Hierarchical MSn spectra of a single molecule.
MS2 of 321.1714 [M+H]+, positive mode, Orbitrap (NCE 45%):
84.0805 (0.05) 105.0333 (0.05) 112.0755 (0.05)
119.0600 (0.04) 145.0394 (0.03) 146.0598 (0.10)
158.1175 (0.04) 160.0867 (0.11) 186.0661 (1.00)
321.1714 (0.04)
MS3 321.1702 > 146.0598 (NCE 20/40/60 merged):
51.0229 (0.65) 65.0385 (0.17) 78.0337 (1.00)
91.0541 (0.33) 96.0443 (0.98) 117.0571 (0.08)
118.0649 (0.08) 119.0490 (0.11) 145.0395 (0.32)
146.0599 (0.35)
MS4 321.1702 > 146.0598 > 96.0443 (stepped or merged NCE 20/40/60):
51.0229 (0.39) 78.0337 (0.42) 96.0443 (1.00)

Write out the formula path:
C19H21N4O+ -(C10H13N3)-> C9H8NO+ -(C4H2)-> C5H6NO+
1. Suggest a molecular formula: C19H20N4O
2. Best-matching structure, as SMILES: Cc1cc(C)c(NC(=O)c2cnn(-c3ccccn3)c2C)c(C)c1
